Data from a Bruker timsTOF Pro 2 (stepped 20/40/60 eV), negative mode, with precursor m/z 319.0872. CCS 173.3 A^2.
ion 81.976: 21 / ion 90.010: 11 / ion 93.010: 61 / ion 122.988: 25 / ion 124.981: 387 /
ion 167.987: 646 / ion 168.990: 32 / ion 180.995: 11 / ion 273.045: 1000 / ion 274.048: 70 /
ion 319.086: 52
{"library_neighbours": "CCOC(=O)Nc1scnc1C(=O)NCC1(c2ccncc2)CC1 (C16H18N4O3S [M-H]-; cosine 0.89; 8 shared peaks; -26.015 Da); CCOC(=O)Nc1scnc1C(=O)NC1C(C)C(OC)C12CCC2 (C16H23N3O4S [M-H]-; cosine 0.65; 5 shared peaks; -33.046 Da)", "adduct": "[M-H]-", "formula": "C14H16N4O3S", "fragments": "273.045 C12H9N4O2S-, 167.987 C5H2N3O2S-, 124.981 C4HN2OS-", "smiles": "CCOC(=O)Nc1scnc1C(=O)NCCc1cccnc1", "name": "ethyl N-(4-{[2-(pyridin-3-yl)ethyl]carbamoyl}-1,3-thiazol-5-yl)carbamate"}
